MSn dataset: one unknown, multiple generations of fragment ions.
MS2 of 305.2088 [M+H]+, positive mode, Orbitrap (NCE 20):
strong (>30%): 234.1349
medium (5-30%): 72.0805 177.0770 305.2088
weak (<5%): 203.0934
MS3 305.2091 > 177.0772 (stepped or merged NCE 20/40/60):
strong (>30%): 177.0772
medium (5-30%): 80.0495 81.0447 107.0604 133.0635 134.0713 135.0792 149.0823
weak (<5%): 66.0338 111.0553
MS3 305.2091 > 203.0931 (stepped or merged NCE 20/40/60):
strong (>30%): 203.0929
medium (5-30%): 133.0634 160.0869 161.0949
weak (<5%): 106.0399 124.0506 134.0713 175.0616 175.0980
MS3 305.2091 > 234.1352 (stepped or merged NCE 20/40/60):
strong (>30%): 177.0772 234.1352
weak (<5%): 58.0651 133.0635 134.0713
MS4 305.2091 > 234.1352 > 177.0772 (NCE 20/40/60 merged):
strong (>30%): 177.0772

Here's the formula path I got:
C15H25N6O+ -(C7H16N2)-> C8H9N4O+
C15H25N6O+ -(C5H14N2)-> C10H11N4O+
C15H25N6O+ -(C4H9N)-> C11H16N5O+ -(C3H7N)-> C8H9N4O+
{"formula": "C15H24N6O", "smiles": "c1(CNC(=O)N2CCCC2)ccnc(N2CCN(C)CC2)n1"}
